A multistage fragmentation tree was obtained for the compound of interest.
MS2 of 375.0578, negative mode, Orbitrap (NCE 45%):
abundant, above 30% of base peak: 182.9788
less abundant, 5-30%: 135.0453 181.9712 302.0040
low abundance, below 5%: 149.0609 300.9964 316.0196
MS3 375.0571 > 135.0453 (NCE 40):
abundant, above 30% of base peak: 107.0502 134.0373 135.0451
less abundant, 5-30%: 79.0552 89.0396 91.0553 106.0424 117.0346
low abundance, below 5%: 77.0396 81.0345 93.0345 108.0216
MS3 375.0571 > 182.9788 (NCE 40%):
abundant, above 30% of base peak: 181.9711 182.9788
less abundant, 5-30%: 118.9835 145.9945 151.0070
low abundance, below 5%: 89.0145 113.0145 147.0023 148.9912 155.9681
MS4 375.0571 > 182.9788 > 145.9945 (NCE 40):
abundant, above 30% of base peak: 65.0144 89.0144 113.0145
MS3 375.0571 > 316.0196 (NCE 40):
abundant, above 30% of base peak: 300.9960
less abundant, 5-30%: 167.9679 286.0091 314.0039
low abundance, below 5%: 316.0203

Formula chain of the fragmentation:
C18H16ClN2O3S- -(C10H9ClN2OS)-> C8H7O2-
C18H16ClN2O3S- -(C11H12O3)-> C7H4ClN2S- -(ClH2)-> C7H2N2S-
C18H16ClN2O3S- -(C2H5NO)-> C16H11ClNO2S-
- Determine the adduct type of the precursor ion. [M-H]-
- What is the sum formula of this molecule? C18H17ClN2O3S
- Compound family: Benzene and substituted derivatives / Methoxybenzenes
- Give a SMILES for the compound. COc1ccc(CCC(=O)Nc2nc3ccc(Cl)cc3s2)cc1OC
